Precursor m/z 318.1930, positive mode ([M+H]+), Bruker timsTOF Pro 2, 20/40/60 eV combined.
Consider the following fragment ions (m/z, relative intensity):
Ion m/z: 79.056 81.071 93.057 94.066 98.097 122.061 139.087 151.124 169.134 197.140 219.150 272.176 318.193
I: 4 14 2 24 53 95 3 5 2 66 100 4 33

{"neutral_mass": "317.1852", "precursor_ion": "C16H24N5O2+", "formula": "C16H23N5O2", "rdbe": "8", "groups": "phenol, alcohol, secondary amine, pyridine", "smiles": "Cc1ccc(O)c(CNC2CCCCC2n2cc(CO)nn2)n1"}
